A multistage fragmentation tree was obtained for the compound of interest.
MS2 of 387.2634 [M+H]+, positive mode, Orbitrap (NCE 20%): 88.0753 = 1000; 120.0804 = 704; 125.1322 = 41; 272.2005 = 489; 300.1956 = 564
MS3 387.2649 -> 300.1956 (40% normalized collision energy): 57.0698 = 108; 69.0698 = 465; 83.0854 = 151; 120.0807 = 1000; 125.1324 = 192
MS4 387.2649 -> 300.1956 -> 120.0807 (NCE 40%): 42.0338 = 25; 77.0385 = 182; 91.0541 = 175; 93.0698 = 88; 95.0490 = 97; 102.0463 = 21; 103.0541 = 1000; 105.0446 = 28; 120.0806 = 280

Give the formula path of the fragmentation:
C23H35N2O3+ -(C4H9NO)-> C19H26NO2+ -(C11H16O2)-> C8H10N+
{"formula": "C23H34N2O3", "smiles": "CC(C)C1CCC(C(=O)NC(Cc2ccccc2)C(=O)N2CCOCC2)CC1"}
